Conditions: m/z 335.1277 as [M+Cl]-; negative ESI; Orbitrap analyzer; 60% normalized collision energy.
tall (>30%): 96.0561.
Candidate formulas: C16H20N4O2 (-1.1 ppm), C15H24O6 (+3.4 ppm), C9H20N10S (-3.4 ppm), C9H17FN10O (+4.0 ppm); 15 CHNOPSFCl formulas within 5 ppm. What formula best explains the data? C16H20N4O2. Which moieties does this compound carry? amide, ketone, benzene ring. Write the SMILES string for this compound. CC(=O)c1cccc(NC(=O)CC(C)n2nc(C)nc2C)c1.
